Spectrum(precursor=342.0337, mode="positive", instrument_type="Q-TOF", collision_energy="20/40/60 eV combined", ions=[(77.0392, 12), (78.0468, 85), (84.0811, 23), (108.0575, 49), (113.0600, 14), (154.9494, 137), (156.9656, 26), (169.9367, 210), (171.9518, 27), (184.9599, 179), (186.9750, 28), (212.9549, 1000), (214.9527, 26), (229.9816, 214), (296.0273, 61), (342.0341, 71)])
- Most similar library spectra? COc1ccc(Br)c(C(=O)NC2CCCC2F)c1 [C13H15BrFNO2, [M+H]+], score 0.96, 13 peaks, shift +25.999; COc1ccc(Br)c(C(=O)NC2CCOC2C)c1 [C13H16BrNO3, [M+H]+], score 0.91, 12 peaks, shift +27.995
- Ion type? [M+H]+
- Neutral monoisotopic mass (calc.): 341.0263
- Provide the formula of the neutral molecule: C14H16BrNO4
- What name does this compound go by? 2-[(2-bromo-5-methoxyphenyl)formamido]-2-cyclopropylpropanoic acid
- SMILES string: COc1ccc(Br)c(C(=O)NC(C)(C(=O)O)C2CC2)c1
